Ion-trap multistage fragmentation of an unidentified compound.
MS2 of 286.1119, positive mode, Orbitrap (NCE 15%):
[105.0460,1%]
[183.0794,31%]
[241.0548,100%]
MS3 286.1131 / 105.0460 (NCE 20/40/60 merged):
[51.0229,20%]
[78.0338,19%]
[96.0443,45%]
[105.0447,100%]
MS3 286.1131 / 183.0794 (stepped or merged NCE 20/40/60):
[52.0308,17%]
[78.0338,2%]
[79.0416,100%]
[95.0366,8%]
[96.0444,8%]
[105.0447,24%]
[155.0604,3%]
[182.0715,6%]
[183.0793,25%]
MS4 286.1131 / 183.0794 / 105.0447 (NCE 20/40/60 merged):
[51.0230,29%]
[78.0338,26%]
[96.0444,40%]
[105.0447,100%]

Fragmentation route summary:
C14H16N5S+, minus C3H7N2S gives C11H9N3+, minus C5H4N gives C6H5N2+
Question: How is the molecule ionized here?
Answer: [M+H]+
Question: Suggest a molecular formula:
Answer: C14H15N5S
Question: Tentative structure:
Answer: CN(C)C(=S)NN=C(c1ccccn1)c1ccccn1
Question: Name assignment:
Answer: Dp44mT
